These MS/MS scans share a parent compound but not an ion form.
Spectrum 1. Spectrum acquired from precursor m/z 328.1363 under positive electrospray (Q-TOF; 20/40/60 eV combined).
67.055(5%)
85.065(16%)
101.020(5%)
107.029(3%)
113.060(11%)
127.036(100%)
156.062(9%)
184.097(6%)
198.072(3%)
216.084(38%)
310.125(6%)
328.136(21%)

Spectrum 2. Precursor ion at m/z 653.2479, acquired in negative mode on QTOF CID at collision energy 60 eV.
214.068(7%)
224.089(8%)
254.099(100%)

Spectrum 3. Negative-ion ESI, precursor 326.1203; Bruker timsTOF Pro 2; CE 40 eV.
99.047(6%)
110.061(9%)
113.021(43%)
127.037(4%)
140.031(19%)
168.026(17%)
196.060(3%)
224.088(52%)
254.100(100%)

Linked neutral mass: 327.1290 from 328.1363 as [M+H]+; 327.1276 from 653.2479 as [2M-H]-; 327.1276 from 326.1203 as [M-H]-
Which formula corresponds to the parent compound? C16H19F2NO4. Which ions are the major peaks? from the [M-H]- precursor, 254.100 C13H14F2NO2-; 224.088 C15H11FN-; 168.026 C8H4F2NO-; 140.031 C7H4F2N-; 113.021 C6H3F2-. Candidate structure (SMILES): O=C(O)CCN(Cc1ccc(F)c(F)c1)C(=O)C1CCCOC1.
